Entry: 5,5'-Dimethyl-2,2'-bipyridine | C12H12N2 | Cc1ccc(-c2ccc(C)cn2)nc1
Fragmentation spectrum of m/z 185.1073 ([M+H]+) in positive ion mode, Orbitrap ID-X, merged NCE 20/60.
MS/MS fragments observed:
peaks = [(65.0383, 19), (92.0492, 7, "C6H6N+"), (143.0727, 4), (144.0805, 4), (157.0883, 3), (158.0961, 15), (169.0758, 4, "C11H9N2+"), (170.0837, 2, "C11H10N2+"), (183.0915, 3), (184.0993, 5, "C12H12N2+"), (185.1072, 100, "C12H13N2+")]
